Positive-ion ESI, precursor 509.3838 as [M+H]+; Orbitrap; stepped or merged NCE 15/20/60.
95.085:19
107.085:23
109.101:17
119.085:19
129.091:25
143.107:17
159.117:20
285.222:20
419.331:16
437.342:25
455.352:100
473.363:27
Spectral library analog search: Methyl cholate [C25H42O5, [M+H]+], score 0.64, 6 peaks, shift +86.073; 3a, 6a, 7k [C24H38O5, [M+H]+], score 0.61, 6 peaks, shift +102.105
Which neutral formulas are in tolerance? C30H52O6 (+0.3 ppm), C24H53N4O5P (+2.3 ppm), C28H49FN4O3 (-4.6 ppm); 27 CHNOPSFCl formulas within 5 ppm
State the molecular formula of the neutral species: C30H52O6
For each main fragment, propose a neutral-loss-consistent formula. 473.363 C30H49O4+, 455.352 C30H47O3+, 129.091 C7H13O2+
Which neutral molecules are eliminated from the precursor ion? H4O2 (two waters) to 473.363
Which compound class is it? Triterpenoids
Natural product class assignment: Terpenoids; Triterpenoids
Structure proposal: CC(C)(O)C(O)CCC(CO)C1CCC2(C)C3=C(CC(O)C12C)C1(C)CC(O)C(O)C(C)(C)C1CC3
Any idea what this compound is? Fasciculol C
